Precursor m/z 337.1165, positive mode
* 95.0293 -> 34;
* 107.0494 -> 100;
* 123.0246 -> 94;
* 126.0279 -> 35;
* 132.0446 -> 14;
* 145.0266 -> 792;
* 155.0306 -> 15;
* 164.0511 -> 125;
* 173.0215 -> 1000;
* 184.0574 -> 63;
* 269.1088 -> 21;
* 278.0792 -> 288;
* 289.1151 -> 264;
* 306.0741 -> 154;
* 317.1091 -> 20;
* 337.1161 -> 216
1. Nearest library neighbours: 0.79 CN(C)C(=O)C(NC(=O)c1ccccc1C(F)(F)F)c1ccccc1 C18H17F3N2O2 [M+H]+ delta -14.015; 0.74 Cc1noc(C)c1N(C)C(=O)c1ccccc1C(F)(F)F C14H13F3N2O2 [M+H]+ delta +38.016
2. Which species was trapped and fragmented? [M+H]+
3. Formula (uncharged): C17H15F3N2O2
4. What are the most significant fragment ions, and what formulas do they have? 306.0741 C16H11F3NO2+; 289.1151 C16H15F2N2O+; 278.0792 C15H11F3NO+; 173.0215 C8H4F3O+; 145.0266 C7H4F3+; 126.0279 C7H4F2+; 107.0494 C7H7O+
5. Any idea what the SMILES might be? CNC(=O)Cc1ccc(NC(=O)c2ccc(C(F)(F)F)cc2)cc1
6. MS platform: Bruker timsTOF Pro 2
7. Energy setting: stepped 20/40/60 eV
8. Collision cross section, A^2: 188.5
